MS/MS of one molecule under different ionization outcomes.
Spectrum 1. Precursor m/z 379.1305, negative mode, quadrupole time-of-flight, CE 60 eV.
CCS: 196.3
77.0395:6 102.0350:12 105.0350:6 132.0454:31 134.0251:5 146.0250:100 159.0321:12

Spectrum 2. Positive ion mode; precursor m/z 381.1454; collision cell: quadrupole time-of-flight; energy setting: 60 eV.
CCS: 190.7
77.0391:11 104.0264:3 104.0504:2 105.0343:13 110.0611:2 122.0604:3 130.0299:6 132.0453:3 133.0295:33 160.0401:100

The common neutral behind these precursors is 380.1378 from 379.1305 as [M-H]-; 380.1381 from 381.1454 as [M+H]+.
Write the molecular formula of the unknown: C21H20N2O5
Give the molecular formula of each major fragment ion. from the [M-H]- precursor, 146.0250 C8H4NO2-; 132.0454 C8H6NO-; 105.0350 C7H5O-; 102.0350 C7H4N-; 77.0395 C6H5-
Structure, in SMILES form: c1(OCC2CCCO2)cccc(NC(=O)CN2C(=O)c3ccccc3C2=O)c1
